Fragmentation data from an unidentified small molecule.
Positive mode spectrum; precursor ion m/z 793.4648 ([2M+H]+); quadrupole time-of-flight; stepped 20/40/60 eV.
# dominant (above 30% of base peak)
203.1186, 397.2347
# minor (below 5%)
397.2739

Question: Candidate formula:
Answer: C21H28N6O2
Question: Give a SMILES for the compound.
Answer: NC(=O)c1cc(C2CCCN(C(=O)c3ccc(N4CCCCCC4)nc3)C2)[nH]n1
